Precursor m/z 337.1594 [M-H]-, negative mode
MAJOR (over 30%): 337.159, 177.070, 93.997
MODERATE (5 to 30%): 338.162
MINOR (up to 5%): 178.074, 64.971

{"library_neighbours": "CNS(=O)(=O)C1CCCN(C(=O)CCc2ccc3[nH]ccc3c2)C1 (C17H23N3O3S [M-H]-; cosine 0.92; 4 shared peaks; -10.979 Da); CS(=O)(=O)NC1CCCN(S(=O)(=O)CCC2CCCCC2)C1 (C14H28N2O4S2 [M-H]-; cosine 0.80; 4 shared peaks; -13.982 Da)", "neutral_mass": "338.1664", "candidate_formulas": "C17H26N2O3S (+0.8 ppm), C15H28FO5P (+2.5 ppm), C10H20F6N6 (+3.9 ppm), C16H29Cl2FN2 (-7.4 ppm); 43 CHNOPSFCl formulas within 10 ppm", "formula": "C17H26N2O3S", "precursor_ion": "C17H25N2O3S-", "groups": "amide, sulfonamide, benzene ring, piperidine", "name": "1-[3-(2,4-dimethylphenyl)propanoyl]-N-methylpiperidine-3-sulfonamide", "smiles": "CNS(=O)(=O)C1CCCN(C(=O)CCc2ccc(C)cc2C)C1", "instrument": "Bruker timsTOF Pro 2", "collision_energy": "20 eV", "ccs": "180.9"}
